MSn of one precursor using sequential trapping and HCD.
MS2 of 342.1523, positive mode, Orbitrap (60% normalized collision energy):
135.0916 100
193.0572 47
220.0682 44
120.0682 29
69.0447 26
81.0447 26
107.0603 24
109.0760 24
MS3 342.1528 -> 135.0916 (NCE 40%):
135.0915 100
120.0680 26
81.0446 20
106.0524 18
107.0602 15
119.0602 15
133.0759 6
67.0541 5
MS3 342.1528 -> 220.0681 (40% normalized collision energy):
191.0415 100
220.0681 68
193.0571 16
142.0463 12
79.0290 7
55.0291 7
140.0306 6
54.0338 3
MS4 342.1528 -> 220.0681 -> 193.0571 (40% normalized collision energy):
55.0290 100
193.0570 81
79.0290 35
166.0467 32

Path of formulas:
C18H18F2N5+ -(C10H7F2N3)-> C8H11N2+
C18H18F2N5+ -(C7H10N2)-> C11H8F2N3+ -(CHN)-> C10H7F2N2+
Q: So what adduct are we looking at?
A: [M+H]+
Q: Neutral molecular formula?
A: C18H17F2N5
Q: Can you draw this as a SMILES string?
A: Fc1cccc(F)c1-c1ccc(N2CCC(c3ncc[nH]3)CC2)nn1
